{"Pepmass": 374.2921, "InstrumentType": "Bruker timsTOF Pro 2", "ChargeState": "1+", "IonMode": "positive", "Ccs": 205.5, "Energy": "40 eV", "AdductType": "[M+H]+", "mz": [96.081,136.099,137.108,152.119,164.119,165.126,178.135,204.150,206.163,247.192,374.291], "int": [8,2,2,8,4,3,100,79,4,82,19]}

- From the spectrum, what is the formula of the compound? C21H35N5O
- 2D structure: Cc1cc(N2CCN(C(C)C(=O)N3CCC(C)CC3)CC2)nc(C(C)C)n1
